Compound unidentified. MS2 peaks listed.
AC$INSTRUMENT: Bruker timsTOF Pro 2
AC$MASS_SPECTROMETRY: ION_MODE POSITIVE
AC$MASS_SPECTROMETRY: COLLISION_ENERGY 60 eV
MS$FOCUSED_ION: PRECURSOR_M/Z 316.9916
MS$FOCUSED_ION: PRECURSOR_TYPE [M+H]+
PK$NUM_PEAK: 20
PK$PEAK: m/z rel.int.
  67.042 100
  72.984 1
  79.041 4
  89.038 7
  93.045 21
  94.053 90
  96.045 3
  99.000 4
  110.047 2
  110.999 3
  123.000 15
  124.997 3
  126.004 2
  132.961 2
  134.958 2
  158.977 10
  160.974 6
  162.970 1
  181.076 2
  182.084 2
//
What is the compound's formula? C12H10Cl2N2O2S
Structure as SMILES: Cc1cc(S(=O)(=O)Nc2ccncc2)c(Cl)cc1Cl
